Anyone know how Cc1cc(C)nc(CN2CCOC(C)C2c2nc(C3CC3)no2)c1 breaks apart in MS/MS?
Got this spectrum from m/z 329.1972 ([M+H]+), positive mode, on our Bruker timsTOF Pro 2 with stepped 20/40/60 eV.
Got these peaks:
Big peaks, 30-100%: 121.090, 219.151
Mid-size peaks, 5-30%: 84.045, 99.069, 122.097, 329.198
Small peaks, 0-5%: 120.082, 148.099
Collision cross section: 175.5
